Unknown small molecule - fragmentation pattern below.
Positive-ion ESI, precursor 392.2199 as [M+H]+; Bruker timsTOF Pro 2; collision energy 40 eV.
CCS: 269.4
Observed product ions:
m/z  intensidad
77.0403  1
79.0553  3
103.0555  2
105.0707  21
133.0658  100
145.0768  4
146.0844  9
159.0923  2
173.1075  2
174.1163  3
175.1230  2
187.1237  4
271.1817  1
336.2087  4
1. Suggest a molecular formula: C21H25N7O
2. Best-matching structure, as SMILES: n1nnn2nc(N3CC4CCCC4(CNC(=O)c4ccc(C)cc4C)C3)ccc12
